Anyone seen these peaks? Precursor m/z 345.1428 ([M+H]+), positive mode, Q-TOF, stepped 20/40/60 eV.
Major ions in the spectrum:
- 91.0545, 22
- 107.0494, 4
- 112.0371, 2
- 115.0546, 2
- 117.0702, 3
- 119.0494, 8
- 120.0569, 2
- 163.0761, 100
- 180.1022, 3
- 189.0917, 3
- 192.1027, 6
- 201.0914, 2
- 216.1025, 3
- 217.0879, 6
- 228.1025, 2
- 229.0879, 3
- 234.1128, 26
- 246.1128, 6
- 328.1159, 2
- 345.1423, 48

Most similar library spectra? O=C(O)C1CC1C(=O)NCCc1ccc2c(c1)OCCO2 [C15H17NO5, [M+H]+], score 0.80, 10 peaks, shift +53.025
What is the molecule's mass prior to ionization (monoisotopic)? 344.1348
Provide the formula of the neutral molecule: C16H19F3N2O3
Which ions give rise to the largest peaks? 246.1128 C14H16NO3+; 234.1128 C13H16NO3+; 217.0879 C13H13O3+; 119.0494 C8H7O+; 91.0545 C7H7+
Signature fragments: 107.0494 = hydroxybenzyl, 91.0545 = benzyl/tropylium
Any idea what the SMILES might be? O=C(NCCc1ccc2c(c1)OCCO2)C1CN(CC(F)(F)F)C1
